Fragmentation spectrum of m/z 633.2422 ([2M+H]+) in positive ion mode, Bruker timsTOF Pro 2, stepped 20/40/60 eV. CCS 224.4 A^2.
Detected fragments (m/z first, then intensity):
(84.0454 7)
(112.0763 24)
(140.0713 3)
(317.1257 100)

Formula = C15H16N4O4
Smiles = CCN1CC(c2nc(-c3cc([N+](=O)[O-])ccc3C)no2)CC1=O
